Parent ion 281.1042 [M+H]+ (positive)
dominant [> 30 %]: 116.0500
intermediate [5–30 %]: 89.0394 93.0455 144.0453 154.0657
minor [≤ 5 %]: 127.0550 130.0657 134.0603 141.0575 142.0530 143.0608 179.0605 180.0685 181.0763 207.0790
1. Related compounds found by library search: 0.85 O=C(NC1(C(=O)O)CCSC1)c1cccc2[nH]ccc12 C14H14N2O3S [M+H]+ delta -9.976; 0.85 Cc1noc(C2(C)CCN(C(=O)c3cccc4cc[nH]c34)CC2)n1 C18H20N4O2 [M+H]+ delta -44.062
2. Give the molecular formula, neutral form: C15H12N4O2
3. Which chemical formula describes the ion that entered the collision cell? C15H13N4O2+
4. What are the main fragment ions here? 144.0453 C9H6NO+, 116.0500 C8H6N+, 93.0455 C5H5N2+
5. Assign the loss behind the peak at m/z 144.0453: C6H7N3O
6. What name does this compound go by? N-(6-carbamoylpyridin-3-yl)-1H-indole-7-carboxamide
7. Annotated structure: NC(=O)c1ccc(NC(=O)c2cccc3cc[nH]c23)cn1
8. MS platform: Bruker timsTOF Pro 2
9. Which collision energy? 60 eV
